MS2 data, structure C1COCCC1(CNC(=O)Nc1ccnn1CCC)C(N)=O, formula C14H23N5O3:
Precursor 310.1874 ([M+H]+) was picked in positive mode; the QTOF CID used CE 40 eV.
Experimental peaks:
above 30% of base peak at m/z 110.035 [C4H4N3O+]; 152.082 [C7H10N3O+].
5-30% at m/z 142.087 [C7H12NO2+]; 84.056 [C3H6N3+]; 126.103 [C6H12N3+]; 97.064 [C6H9O+].
below 5% at m/z 82.040 [C3H4N3+]; 140.070 [C7H10NO2+].
Ion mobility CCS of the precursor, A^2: 173.2
